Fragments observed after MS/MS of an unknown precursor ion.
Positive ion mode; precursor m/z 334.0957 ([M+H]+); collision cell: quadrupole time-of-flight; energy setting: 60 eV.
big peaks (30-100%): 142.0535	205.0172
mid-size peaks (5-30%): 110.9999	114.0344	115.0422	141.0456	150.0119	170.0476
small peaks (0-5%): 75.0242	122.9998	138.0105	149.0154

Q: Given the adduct [M+H]+, what is the neutral mass? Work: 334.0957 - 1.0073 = 333.0884 Da.
Formula: C16H16ClN3O3, +1.2 ppm, RDBE 10 (one of 74 candidates at 10 ppm).
Subformula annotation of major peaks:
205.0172 C10H6ClN2O+, loss of C6H11NO2
142.0535 C9H6N2+, loss of C7H11ClNO3
141.0456 C9H5N2+, loss of C7H12ClNO3
110.9999 C6H4Cl+, loss of C10H13N3O3
This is 1-[1-(3-chlorophenyl)-1H-pyrazole-3-carbonyl]-3-methylpyrrolidine-3-carboxylic acid (C16H16ClN3O3): CC1(C(=O)O)CCN(C(=O)c2ccn(-c3cccc(Cl)c3)n2)C1
